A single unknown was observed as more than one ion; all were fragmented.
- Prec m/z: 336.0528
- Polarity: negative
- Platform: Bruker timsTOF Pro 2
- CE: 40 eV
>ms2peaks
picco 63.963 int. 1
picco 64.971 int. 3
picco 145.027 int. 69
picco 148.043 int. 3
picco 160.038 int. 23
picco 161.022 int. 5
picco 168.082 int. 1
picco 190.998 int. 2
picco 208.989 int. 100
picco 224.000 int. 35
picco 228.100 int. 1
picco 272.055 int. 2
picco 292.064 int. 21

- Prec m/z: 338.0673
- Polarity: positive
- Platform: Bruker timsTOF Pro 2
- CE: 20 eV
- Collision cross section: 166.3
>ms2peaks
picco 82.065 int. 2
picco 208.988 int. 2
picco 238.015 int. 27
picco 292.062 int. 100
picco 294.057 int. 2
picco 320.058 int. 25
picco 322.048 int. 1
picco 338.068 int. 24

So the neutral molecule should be 337.0601 from 336.0528 as [M-H]-; 337.0600 from 338.0673 as [M+H]+.
Q: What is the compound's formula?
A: C13H14F3NO4S
Q: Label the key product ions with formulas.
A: from the [M+H]+ precursor, 320.058 C13H13F3NO3S+, 292.062 C12H13F3NO2S+, 238.015 C8H7F3NO2S+
Q: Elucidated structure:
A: c1c(C(F)(F)F)cccc1S(=O)(=O)N1CCC(C(=O)O)CC1
Q: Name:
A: 1-[3-(trifluoromethyl)benzenesulfonyl]piperidine-4-carboxylic acid
